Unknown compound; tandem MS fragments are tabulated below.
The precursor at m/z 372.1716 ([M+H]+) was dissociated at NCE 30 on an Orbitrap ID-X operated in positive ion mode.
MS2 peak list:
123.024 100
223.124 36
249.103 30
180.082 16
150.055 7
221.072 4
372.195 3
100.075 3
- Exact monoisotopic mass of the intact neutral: 371.1645
- Report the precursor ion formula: C20H23FN3O3+
- Peak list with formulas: 249.103 C13H14FN2O2+; 223.124 C12H16FN2O+; 221.072 C11H10FN2O2+; 180.082 C10H11FNO+; 150.055 C8H8NO2+; 123.024 C7H4FO+; 100.075 C5H10NO+
- Determine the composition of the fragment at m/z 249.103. C13H14FN2O2+
- Loss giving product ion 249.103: C7H9NO
- what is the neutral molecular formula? C20H22FN3O3
- Note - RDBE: 11
- What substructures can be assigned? amide, methoxy, urea, benzene ring, aryl fluoride
- Which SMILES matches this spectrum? COc1ccccc1NC(=O)N1CCCN(C(=O)c2cccc(F)c2)CC1
